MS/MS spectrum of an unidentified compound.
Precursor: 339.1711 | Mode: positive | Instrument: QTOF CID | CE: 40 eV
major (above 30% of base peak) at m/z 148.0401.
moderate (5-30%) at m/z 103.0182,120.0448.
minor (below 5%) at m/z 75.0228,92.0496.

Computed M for [M+H]+: 339.1711 - 1.0073 = 338.1638
Formula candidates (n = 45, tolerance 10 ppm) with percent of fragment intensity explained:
C13H22N8OS +0.3 ppm, 100%
C17H23FN2O4 -1.1 ppm, 100%
C20H22N2O3 +2.3 ppm, 100%
Parsimony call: C20H22N2O3 (+2.3 ppm, RDBE 11) beats C13H22N8OS, which covers the fragments equally but needs more heteroatom kinds.
The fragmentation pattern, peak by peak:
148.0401 C8H6NO2+, loss of C12H17NO
120.0448 C7H6NO+, loss of C13H17NO2
103.0182 C7H3O+, loss of C13H20N2O2
Substructures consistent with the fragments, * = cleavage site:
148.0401 *C(=O)c1ccc(C(N)=O)cc1
120.0448 *c1ccc(C(N)=O)cc1
The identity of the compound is c1ccccc1C1CCN(C(=O)c2ccc(C(N)=O)cc2)CC1CO, formula C20H22N2O3.
Stereochemistry: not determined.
